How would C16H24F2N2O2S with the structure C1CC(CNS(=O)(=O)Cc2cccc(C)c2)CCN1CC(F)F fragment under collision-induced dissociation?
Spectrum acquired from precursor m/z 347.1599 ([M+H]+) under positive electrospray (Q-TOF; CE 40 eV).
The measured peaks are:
[77.0394/44 79.0551/52 103.0549/39 105.0705/999 160.0939/29 [C8H12F2N+] 162.1094/126 [C8H14F2N+]]
Ion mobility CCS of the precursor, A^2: 174.9
